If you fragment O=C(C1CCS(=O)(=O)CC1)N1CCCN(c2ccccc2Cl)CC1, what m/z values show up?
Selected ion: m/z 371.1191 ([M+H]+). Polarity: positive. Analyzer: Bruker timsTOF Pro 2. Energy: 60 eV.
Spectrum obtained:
# Dominant [>30%]
67.0554 [C5H7+] / 133.0325 [C5H9O2S+] / 140.0270 [C7H7ClN+] / 154.0427 [C8H9ClN+]
# Intermediate [5-30%]
65.0402 [C5H5+] / 69.0708 [C5H9+] / 118.0658 [C8H8N+] / 119.0732 [C8H9N+] / 130.0655 [C9H8N+] / 131.0733 [C9H9N+] / 160.0438 [C6H10NO2S+] / 161.0272 [C6H9O3S+] / 168.0579 [C9H11ClN+] / 211.0998 [C11H16ClN2+]
# Minor [<5%]
77.0394 [C6H5+] / 84.0824 [C5H10N+] / 104.0504 [C7H6N+] / 152.0263 [C8H7ClN+] / 166.0426 [C9H9ClN+] / 183.0700 [C9H12ClN2+]
